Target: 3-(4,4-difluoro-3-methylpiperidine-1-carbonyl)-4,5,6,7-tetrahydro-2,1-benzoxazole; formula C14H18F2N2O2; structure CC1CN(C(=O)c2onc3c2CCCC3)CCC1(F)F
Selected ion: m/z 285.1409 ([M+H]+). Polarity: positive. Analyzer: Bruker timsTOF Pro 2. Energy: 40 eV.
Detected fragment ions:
moz = { 77.039,79.055,80.013,81.034,94.066,99.061,116.088,122.061,142.067,150.055,175.087,179.083 };
RelativeIntensity = { 7,5,21,7,22,17,8,19,8,100,5,6 };
annotation = ["","","C4H2NO+","","C6H8N+","C6H8F+","C6H11FN+","C7H8NO+","","C8H8NO2+","","C9H11N2O2+"]
CCS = 162.7
